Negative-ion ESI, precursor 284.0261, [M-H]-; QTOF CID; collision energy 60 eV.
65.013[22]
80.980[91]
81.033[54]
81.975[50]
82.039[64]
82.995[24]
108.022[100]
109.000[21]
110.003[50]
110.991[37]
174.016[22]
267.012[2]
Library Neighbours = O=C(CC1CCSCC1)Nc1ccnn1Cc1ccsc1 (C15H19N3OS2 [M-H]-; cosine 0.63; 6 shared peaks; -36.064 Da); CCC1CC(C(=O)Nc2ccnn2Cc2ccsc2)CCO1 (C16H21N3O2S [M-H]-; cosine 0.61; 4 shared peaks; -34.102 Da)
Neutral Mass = 285.0339
Formula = C11H12ClN3O2S
Fragments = 82.995 C4H3S-; 80.980 C4HS-; 65.013 C3HN2-
Smiles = COCC(=O)Nc1ccnn1Cc1ccc(Cl)s1
